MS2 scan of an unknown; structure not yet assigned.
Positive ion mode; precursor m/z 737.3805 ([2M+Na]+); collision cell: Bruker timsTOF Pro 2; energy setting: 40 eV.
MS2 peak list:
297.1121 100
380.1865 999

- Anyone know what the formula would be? C19H24FN5O
- Give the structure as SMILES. N1(C(=O)c2cn(C3CCCNC3)nn2)CCC(C)C1c1cccc(F)c1
